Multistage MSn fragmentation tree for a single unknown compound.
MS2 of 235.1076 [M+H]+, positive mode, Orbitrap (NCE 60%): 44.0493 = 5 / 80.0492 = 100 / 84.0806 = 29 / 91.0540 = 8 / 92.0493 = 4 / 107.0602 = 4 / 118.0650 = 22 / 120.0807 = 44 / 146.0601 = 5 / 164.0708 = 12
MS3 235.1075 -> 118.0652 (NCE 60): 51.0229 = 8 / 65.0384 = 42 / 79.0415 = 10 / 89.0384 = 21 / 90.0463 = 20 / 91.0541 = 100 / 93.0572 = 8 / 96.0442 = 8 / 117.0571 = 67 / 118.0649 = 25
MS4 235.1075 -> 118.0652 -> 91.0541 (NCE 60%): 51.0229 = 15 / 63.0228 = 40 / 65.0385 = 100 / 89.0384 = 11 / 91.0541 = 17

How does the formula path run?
C12H15N2O3+ -(C4H7NO3)-> C8H8N+ -(CHN)-> C7H7+
1. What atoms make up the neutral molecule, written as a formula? C12H14N2O3
2. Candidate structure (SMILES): CCN1C(=O)CC(C(=O)O)C1c1cccnc1
